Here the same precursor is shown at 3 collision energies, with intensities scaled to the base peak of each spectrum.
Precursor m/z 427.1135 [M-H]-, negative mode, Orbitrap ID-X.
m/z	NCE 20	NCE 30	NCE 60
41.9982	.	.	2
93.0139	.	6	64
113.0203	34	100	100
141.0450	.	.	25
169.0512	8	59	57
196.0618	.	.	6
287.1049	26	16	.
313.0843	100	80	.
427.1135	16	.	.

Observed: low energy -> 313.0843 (C17H9N6O-) base peak; high energy -> 113.0203 (C6H3F2-) base peak.
What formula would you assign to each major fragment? 313.0843 C17H9N6O-; 287.1049 C16H11N6-; 113.0203 C6H3F2-; 93.0139 C6H2F-. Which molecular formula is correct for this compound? C23H14F2N6O. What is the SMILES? c1ccc(F)c(C(=O)Nc2cccc(-c3ccc4nnc(-c5ccncc5)n4n3)c2)c1F.
